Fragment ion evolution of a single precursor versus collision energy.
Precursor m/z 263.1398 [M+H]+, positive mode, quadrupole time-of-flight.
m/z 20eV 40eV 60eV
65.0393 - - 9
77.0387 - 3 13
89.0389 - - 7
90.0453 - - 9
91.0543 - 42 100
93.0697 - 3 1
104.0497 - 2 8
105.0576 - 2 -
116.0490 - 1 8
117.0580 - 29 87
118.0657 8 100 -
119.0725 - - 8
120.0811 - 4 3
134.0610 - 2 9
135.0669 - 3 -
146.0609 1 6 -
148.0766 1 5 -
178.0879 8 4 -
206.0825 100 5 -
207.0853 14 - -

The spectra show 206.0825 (C11H12NO3+) as the strongest signal at low energy, with 91.0543 (C7H7+) taking its place at high energy.
{"fragments": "206.0825 C11H12NO3+, 118.0657 C8H8N+, 117.0580 C8H7N+, 91.0543 C7H7+, 77.0387 C6H5+", "formula": "C14H18N2O3", "smiles": "COC(=O)CNc1cc(C(=O)NC2CC2)ccc1C"}
